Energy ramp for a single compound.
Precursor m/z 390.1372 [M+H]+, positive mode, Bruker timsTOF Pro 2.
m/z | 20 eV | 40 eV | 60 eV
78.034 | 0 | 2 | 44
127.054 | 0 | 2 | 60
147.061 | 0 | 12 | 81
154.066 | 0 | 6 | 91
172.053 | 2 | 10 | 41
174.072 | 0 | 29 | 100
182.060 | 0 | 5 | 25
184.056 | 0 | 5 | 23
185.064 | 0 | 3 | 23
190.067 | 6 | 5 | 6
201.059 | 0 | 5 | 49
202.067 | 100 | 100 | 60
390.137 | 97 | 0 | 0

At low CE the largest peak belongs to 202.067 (C12H9FNO+); by high CE, 174.072 (C11H9FN+) is largest.
Formula: C21H16FN5O2
Smiles: c1(C(=O)NCc2cccnc2Oc2cccc(F)c2)cnn(-c2ccccc2)n1
